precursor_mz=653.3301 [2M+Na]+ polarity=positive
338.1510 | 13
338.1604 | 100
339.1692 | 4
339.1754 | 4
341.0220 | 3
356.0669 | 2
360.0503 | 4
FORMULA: C16H21N5O2
INSTRUMENT: Bruker timsTOF Pro 2
COLLISION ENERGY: 40 eV
CCS: 236.1
